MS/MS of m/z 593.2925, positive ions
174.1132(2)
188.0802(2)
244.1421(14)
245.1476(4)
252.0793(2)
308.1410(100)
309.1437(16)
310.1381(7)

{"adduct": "[2M+Na]+", "formula": "C13H23N3O2S", "precursor_ion": "C26H46N6NaO4S2+", "fragments": "244.1421 C12H19N3NaO+", "smiles": "Cc1cc(C(=O)NC(C)CS(C)=O)nn1C(C)(C)C", "instrument": "Bruker timsTOF Pro 2", "collision_energy": "40 eV", "ccs": "256.1"}
